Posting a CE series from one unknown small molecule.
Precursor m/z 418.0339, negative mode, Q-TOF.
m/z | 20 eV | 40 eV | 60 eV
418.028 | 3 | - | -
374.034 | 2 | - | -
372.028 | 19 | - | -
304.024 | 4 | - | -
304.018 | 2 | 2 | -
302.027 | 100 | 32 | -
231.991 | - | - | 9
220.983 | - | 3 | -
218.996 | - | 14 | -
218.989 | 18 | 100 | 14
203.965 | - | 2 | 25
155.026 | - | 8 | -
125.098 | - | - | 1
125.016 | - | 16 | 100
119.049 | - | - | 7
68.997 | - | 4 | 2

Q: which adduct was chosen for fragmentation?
[M+HCOO]-
Q: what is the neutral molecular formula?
C13H15ClF3NO4S
Structural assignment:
COc1cc(C)c(S(=O)(=O)N2CCC(O)(C(F)(F)F)C2)cc1Cl
